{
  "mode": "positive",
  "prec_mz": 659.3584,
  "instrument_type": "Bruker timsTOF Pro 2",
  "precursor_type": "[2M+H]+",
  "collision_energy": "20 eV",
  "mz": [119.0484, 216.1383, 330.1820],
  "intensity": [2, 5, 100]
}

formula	C18H23N3O3
rdbe	9
smiles	c1ccc(C)cc1C(=O)N1CCCCCC1c1noc(COC)n1
